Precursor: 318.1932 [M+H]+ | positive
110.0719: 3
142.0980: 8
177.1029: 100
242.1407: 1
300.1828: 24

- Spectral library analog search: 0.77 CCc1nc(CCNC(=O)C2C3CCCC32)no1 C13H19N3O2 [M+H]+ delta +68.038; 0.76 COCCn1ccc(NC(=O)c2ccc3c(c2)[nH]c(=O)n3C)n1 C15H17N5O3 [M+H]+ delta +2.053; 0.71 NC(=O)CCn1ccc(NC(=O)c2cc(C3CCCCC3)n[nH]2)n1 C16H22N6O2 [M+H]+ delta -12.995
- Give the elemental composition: C16H23N5O2
- SMILES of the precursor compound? COCCn1ccc(NC(=O)c2cc(C3CCCCC3)n[nH]2)n1
- Instrument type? Bruker timsTOF Pro 2
- Energy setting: 40 eV
- Collision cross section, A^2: 181.7
